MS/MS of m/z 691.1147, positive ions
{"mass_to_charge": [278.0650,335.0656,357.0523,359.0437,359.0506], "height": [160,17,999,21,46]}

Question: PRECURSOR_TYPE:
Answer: [2M+Na]+
Question: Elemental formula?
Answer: C15H14N2O5S
Question: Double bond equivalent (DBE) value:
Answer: 10
Question: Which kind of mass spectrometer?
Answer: Bruker timsTOF Pro 2
Question: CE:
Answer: 40 eV
Question: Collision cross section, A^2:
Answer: 236.3
